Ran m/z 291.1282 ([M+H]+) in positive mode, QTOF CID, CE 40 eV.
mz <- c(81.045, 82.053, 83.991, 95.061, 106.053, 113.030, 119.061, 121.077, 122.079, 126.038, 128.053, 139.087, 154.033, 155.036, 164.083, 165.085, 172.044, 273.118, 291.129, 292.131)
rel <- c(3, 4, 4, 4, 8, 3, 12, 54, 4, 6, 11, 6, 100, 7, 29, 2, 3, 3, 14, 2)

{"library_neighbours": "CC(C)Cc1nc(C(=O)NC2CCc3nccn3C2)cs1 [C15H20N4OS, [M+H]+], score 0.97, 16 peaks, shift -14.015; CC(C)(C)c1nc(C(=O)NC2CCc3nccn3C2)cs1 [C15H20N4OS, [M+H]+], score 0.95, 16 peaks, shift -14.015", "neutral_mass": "290.1201", "candidate_formulas": "C9H13F3N8 (-2.1 ppm), C14H18N4OS (+2.7 ppm), C13H23ClN2OS (-3.6 ppm), C18H20ClF (-9.8 ppm); 29 CHNOPSFCl formulas within 10 ppm", "formula": "C14H18N4OS", "precursor_ion": "C14H19N4OS+", "groups": "amide, imidazole, thiazole", "smiles": "CC(C)c1nc(C(=O)NC2CCc3nccn3C2)cs1"}
